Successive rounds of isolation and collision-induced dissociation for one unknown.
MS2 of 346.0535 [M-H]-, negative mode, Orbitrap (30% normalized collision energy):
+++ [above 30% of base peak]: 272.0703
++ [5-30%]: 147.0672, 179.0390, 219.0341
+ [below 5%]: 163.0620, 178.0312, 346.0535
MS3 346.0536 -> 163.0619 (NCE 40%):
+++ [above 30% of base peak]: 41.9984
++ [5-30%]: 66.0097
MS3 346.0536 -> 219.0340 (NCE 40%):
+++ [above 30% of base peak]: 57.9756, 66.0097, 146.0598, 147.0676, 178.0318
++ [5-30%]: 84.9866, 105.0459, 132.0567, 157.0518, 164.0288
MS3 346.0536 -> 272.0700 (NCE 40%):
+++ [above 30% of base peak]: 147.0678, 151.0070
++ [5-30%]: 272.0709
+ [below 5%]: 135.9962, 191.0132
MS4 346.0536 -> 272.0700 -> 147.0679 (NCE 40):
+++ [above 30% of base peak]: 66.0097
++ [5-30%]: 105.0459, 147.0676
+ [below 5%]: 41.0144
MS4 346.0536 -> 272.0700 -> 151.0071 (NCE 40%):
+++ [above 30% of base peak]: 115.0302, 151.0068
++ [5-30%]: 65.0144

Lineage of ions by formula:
C15H13ClN5OS- -(C6H6ClN)-> C9H7N4OS-
Anyone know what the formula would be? C15H14ClN5OS. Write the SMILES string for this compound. Cc1cc(C)n2nc(SCC(=O)Nc3ccc(Cl)cc3)nc2n1.
